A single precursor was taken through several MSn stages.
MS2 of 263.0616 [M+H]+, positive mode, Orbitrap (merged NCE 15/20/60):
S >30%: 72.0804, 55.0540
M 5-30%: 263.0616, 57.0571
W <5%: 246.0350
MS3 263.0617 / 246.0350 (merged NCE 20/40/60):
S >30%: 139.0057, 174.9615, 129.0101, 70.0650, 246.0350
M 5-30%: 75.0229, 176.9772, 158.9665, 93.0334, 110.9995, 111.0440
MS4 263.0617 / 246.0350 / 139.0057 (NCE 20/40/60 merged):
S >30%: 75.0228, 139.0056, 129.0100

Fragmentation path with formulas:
C10H16ClN2O2S+, minus H3N gives C10H13ClNO2S+
Elemental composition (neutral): C10H15ClN2O2S. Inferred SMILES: CC(C)(CN)NS(=O)(=O)c1ccccc1Cl.
